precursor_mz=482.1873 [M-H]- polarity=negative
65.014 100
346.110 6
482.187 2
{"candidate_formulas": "C14H34ClN5O11 (+0.5 ppm), C24H29N5O4S (+1.1 ppm), C22H37ClF2NO2PS (+1.4 ppm), C20H37NO8S2 (-3.1 ppm); 127 CHNOPSFCl formulas within 5 ppm", "formula": "C24H29N5O4S", "smiles": "c1cc(OCC)ccc1NS(=O)(=O)c1cc(C(=O)N2CCN(c3cccc(C)c3)C(C)C2)n[nH]1", "instrument": "Orbitrap ID-X", "collision_energy": "NCE 45%"}
